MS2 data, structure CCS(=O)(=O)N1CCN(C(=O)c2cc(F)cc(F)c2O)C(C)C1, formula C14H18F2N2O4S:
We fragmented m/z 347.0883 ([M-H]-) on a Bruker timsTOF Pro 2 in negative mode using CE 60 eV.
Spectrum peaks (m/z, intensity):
78.974 = 37 HNO2S-
79.982 = 96 H2NO2S-
89.004 = 224 C6HO-
99.092 = 21 C5H11N2-
108.012 = 75 C2H6NO2S-
109.010 = 210 C6H2FO-
129.016 = 999 C6H3F2O-
171.026 = 23
198.037 = 30 C9H6F2NO2-
